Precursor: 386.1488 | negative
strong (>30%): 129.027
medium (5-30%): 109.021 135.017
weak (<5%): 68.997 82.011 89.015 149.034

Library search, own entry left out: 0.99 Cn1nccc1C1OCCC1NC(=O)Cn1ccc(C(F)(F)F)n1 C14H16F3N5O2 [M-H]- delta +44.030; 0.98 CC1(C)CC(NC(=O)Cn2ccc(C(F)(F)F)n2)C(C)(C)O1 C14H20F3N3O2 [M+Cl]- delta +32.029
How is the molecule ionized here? [M-H]-
Candidate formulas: C21H20F3N3O (+0.6 ppm), C12H30N5O3PS2 (+8.5 ppm), C20H22FN3O4 (-8.7 ppm); 94 CHNOPSFCl formulas within 10 ppm
Molecular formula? C21H20F3N3O
Top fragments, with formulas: 135.017 C4H2F3N2-, 129.027 C5H3F2N2-, 109.021 C5H2FN2-
Structure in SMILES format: O=C(Cn1ccc(C(F)(F)F)n1)NCCC(c1ccccc1)c1ccccc1
Instrument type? Bruker timsTOF Pro 2
Collision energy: 40 eV
Collision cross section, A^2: 195.8
